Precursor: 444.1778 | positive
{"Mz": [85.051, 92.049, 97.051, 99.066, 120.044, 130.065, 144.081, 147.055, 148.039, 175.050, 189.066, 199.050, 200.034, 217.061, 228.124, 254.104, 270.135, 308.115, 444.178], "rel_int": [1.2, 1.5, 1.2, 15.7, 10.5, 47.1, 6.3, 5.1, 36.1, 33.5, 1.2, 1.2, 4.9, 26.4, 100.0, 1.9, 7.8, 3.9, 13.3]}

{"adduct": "[M+H]+", "formula": "C23H21N7O3", "fragments": "228.124 C12H14N5+; 217.061 C11H9N2O3+; 175.050 C9H7N2O2+; 148.039 C8H6NO2+; 130.065 C9H8N+", "diagnostic_ions": "130.065 = indolylmethyl (quinolinium)", "smiles": "[nH]1nc(NC(=O)CC2NC(=O)c3ccccc3NC2=O)nc1CCc1c[nH]c2ccccc12", "instrument": "Orbitrap ID-X", "collision_energy": "NCE 20/30/60 merged"}
